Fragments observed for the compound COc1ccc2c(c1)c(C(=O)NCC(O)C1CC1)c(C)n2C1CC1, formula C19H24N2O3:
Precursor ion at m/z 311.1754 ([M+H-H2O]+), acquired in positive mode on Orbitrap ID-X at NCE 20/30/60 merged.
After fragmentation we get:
**5-30%** 157.0888, 172.0395, 311.1758
**>30%** 187.0629, 228.1021
